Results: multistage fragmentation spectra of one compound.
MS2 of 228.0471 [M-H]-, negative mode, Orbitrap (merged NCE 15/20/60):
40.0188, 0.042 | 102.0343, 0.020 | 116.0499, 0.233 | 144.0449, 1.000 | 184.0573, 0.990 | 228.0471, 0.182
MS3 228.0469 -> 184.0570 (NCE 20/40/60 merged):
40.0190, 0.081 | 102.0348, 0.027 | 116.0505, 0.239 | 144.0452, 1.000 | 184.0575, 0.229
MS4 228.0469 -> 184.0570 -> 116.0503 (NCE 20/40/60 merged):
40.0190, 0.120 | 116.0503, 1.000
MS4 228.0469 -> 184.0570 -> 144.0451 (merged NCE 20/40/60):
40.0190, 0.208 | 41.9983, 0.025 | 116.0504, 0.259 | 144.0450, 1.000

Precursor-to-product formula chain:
C10H8F2NO3- -(CO2)-> C9H8F2NO- -(CH2F2O)-> C8H6N-
C10H8F2NO3- -(CO2)-> C9H8F2NO- -(F2H2)-> C9H6NO-
1. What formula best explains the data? C10H9F2NO3
2. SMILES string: CC(=O)Nc1ccccc1C(F)(F)C(=O)O
